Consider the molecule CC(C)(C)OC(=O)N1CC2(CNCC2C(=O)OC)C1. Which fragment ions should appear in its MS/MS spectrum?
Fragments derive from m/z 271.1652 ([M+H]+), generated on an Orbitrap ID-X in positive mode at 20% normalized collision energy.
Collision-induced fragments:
#;Product m/z;Height;ion
1;44.049;110;C2H6N+
2;57.070;71;C4H9+
3;94.065;47;C6H8N+
4;96.044;43;C5H6NO+
5;110.060;41;C6H8NO+
6;122.060;66;C7H8NO+
7;124.076;47;C7H10NO+
8;128.070;90;C6H10NO2+
9;139.087;129;C7H11N2O+
10;142.086;191;C7H12NO2+
11;153.102;35;C8H13N2O+
12;154.086;484;C8H12NO2+
13;171.113;271;C8H15N2O2+
14;183.076;79;C8H11N2O3+
15;197.092;31;C9H13N2O3+
16;215.103;999;C9H15N2O4+
17;271.165;279;C13H23N2O4+
